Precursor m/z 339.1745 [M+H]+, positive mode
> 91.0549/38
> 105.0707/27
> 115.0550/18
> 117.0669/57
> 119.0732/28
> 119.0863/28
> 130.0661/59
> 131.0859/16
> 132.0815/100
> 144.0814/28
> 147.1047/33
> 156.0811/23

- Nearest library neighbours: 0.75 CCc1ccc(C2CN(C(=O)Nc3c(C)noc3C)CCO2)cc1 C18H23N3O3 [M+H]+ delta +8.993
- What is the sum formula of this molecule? C17H26N2O3S
- Annotate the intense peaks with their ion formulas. 132.0815 C9H10N+; 130.0661 C9H8N+; 117.0669 C4H9N2O2+
- Predicted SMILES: CCc1ccc(C2CN(C(=O)NC(C)CS(C)=O)CCO2)cc1
- Which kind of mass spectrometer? Bruker timsTOF Pro 2
- Collision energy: 60 eV
- CCS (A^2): 184.2
